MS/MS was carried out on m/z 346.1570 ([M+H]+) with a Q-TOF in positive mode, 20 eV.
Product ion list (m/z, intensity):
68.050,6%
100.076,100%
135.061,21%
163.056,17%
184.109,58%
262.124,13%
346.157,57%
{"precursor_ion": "C18H21FN3O3+", "fragments": "262.124 C15H17FNO2+, 163.056 C10H8FO+, 135.061 C9H8F+, 100.076 C5H10NO+, 68.050 C4H6N+", "formula": "C18H20FN3O3", "groups": "amide, methoxy, benzene ring, pyrrolidine, aryl fluoride", "smiles": "COC1CC(c2nc(C)no2)N(C(=O)CC=Cc2ccccc2F)C1", "name": "4-(2-fluorophenyl)-1-[(2R,4R)-4-methoxy-2-(3-methyl-1,2,4-oxadiazol-5-yl)pyrrolidin-1-yl]but-3-en-1-one"}
